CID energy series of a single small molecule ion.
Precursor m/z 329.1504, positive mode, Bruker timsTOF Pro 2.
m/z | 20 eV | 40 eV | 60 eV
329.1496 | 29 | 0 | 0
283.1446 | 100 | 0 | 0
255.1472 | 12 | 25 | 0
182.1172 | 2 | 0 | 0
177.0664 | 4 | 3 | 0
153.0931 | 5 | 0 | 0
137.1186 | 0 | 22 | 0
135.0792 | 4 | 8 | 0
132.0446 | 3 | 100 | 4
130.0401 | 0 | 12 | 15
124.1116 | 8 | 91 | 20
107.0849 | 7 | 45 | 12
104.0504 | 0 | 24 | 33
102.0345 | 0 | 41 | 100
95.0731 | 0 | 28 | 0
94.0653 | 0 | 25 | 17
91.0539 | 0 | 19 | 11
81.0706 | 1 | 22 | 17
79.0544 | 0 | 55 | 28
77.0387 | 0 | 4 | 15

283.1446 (C17H19N2O2+) is most intense at low collision energy but is overtaken by 102.0345 (C7H4N+) at high collision energy.
1. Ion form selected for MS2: [M+H]+
2. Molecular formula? C18H20N2O4
3. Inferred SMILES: N#Cc1ccc(OCC(=O)N2C(C(=O)O)CC3CCCCC32)cc1
